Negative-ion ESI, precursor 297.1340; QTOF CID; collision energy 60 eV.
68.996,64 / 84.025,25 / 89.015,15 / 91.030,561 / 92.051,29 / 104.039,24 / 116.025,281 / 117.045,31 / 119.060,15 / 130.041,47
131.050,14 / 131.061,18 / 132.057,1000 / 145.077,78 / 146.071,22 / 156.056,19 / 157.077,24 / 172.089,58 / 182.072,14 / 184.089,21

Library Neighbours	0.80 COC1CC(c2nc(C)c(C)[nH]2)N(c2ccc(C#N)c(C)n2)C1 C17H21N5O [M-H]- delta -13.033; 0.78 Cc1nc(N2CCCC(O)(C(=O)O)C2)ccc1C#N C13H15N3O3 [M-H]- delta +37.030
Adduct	[M-H]-
Neutral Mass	298.1405
Formula	C14H17F3N4
Fragments	172.089 C10H10N3-, 145.077 C9H9N2-, 132.057 C7H6N3-, 116.025 C6H2N3-, 68.996 CF3-
Smiles	Cc1nc(NCC2CCN(CC(F)(F)F)C2)ccc1C#N
